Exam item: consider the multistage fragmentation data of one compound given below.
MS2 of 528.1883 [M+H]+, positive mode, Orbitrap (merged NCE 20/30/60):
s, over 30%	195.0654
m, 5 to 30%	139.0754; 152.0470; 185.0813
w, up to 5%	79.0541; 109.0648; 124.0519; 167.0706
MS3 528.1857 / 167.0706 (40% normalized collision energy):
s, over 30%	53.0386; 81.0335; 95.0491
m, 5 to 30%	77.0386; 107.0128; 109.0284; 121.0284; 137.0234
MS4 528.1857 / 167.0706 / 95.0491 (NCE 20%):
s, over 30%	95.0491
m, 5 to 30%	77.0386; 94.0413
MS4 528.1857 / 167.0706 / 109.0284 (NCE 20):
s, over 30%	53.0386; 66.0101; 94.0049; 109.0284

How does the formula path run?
C27H30NO10+, minus C18H19NO7 gives C9H11O3+, minus C3H6O gives C6H5O2+
State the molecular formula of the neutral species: C27H29NO10. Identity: Pirozadil. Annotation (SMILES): O(C)c1cc(C(=O)OCc2cccc(COC(=O)c3cc(OC)c(OC)c(OC)c3)n2)cc(OC)c1OC.
